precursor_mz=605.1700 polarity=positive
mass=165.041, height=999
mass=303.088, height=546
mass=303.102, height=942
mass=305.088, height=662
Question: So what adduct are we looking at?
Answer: [2M+H]+
Question: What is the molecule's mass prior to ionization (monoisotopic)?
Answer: 302.0822
Question: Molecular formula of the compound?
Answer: C16H15ClN2O2
Question: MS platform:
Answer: Bruker timsTOF Pro 2
Question: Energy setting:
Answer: stepped 20/40/60 eV
